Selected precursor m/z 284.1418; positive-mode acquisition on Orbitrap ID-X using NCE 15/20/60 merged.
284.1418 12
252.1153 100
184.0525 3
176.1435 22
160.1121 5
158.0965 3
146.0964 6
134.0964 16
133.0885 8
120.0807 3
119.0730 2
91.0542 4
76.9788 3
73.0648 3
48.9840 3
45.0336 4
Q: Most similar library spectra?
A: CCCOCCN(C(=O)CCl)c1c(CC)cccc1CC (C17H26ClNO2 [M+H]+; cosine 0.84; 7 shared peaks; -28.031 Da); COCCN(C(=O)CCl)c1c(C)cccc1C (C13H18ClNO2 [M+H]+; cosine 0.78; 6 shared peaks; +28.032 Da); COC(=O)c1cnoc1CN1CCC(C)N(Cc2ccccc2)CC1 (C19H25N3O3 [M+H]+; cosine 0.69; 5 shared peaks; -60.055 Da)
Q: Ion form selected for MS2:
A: [M+H]+
Q: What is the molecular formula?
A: C15H22ClNO2
Q: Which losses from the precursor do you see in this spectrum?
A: CH4O (methanol) to 252.1153
Q: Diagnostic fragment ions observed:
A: 91.0542 = benzyl/tropylium
Q: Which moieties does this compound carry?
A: amide; methoxy; benzene ring
Q: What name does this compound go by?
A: S-Metolachlor
Q: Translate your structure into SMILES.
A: CCc1cccc(C)c1N(C(=O)CCl)C(C)COC
